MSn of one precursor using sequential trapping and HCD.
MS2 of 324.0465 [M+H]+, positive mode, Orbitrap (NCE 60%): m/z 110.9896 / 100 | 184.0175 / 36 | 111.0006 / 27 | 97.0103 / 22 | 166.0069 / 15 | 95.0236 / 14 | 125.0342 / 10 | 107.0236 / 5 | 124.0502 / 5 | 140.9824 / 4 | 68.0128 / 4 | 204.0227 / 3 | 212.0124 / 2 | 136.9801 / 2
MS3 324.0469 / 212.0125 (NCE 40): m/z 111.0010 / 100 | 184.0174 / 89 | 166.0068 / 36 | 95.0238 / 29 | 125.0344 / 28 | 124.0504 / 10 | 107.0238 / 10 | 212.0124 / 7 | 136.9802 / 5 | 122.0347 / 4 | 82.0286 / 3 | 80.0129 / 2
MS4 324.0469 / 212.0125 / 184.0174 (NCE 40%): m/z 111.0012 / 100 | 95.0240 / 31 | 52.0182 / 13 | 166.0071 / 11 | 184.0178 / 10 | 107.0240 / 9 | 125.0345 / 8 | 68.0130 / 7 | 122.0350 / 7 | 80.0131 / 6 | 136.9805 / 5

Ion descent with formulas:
C13H14N3O3S2+, minus C6H8S gives C7H6N3O3S+, minus CO gives C6H6N3O2S+
Question: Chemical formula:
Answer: C13H13N3O3S2
Question: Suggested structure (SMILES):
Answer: CCOC(=O)c1cnc(SCC(=O)c2cccs2)nc1N
